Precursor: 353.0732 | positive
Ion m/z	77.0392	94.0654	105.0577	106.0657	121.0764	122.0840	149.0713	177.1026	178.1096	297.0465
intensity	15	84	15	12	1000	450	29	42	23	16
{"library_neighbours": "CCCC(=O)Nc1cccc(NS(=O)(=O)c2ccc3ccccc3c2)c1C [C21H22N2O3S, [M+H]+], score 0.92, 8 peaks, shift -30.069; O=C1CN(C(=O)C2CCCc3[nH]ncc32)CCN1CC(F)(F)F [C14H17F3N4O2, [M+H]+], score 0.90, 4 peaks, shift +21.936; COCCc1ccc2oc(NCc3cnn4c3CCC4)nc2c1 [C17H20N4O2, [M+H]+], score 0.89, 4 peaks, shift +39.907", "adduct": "[M+H]+", "candidate_formulas": "C12H20Cl2F2O5 (+1.0 ppm), C16H17ClN2O3S (+3.1 ppm), C10H18ClN6O2PS (+6.0 ppm), C10H22ClFN2O4S2 (-9.7 ppm); 138 CHNOPSFCl formulas within 10 ppm", "formula": "C16H17ClN2O3S", "fragments": "177.1026 C10H13N2O+; 122.0840 C7H10N2+; 121.0764 C7H9N2+", "smiles": "CCC(=O)Nc1cccc(NS(=O)(=O)c2ccc(Cl)cc2)c1C", "instrument": "Bruker timsTOF Pro 2", "collision_energy": "40 eV", "ccs": "180.5"}
